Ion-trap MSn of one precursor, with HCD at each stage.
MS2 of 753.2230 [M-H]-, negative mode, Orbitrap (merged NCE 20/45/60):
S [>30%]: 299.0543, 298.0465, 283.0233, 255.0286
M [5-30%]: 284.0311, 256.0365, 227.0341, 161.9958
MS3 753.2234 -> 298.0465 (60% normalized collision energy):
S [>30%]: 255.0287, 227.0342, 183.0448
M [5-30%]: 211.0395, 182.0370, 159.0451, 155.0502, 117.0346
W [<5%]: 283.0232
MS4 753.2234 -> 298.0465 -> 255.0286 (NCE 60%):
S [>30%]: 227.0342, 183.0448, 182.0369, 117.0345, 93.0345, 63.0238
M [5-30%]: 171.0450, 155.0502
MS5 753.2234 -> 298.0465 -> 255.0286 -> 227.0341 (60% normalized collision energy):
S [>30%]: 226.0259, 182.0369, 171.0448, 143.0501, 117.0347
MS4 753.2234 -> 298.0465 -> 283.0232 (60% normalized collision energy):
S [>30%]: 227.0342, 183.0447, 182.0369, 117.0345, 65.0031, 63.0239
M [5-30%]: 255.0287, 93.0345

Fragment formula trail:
C34H41O19- -(C18H31O13)-> C16H10O6- -(C2H3O)-> C14H7O5- -(CO)-> C13H7O4-
C34H41O19- -(C18H31O13)-> C16H10O6- -(CH3)-> C15H7O6-
Q: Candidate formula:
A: C34H42O19
Q: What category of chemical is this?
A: Phenylpropanoids and polyketides > Flavonoids > Flavonoid glycosides
Q: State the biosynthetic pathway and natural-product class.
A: Shikimates and Phenylpropanoids / Flavonoids / Flavonols
Q: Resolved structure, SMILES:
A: COc1cc(O)c2c(=O)c(OC3OC(COC4OC(C)C(O)C(OC5OC(C)C(O)C(O)C5O)C4O)C(O)C(O)C3O)c(-c3ccc(O)cc3)oc2c1
Q: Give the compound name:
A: Catharticin
Q: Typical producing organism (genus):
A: Rhamnus
